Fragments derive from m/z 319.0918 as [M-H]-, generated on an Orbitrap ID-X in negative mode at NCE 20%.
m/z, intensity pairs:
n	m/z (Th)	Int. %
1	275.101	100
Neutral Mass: 320.0995
Formula: C16H17FN2O2S
Precursor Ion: C16H16FN2O2S-
Fragments: 275.101 C15H16FN2S-
